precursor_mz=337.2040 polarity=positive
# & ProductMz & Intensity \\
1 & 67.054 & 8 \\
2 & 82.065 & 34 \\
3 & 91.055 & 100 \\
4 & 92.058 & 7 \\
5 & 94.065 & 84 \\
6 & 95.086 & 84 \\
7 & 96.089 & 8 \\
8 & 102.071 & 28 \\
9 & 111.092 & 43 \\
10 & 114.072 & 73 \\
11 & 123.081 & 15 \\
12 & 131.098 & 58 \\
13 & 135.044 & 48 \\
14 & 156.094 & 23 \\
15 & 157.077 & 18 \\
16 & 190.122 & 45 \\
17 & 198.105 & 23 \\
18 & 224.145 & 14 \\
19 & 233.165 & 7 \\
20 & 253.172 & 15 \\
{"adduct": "[M+H]+", "neutral_mass": "336.1962", "formula": "C17H25FN4O2", "fragments": "190.122 C12H16NO+, 131.098 C6H12FN2+, 114.072 C6H9FN+, 111.092 C6H11N2+, 95.086 C7H11+, 94.065 C6H8N+, 91.055 C7H7+, 82.065 C5H8N+", "smiles": "c1(C)nc(CN2CC(F)CC2CNC(=O)CC2=CCCCC2)no1", "instrument": "Bruker timsTOF Pro 2", "collision_energy": "40 eV", "ccs": "182.3"}
